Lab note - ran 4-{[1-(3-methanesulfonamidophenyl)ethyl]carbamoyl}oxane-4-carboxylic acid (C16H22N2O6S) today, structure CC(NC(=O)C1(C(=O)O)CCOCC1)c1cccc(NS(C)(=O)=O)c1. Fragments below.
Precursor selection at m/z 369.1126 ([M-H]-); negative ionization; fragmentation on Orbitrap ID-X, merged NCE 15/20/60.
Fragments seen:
325.123:999[C15H21N2O4S-] 213.070:414[C9H13N2O2S-] 134.085:198[C8H10N2-] 76.970:177[CHO2S-] 135.093:109[C8H11N2-] 369.113:106[C16H21N2O6S-] 196.044:100[C9H10NO2S-] 118.066:76[C8H8N-] 78.986:67[CH3O2S-] 63.962:64[O2S-] 198.047:57[C8H10N2O2S-]
